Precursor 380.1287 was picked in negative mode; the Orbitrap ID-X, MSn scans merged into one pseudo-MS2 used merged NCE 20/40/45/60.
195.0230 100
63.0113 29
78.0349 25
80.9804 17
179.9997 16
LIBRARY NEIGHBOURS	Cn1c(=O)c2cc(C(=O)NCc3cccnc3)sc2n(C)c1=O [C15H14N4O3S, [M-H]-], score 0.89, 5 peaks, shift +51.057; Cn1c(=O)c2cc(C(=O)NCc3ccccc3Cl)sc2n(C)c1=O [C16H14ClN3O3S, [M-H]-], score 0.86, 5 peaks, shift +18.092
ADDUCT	[M+HCOO]-
FORMULA	C16H21N3O3S
SMILES	Cn1c(=O)c2cc(C(=O)NC3CCCCCC3)sc2n(C)c1=O
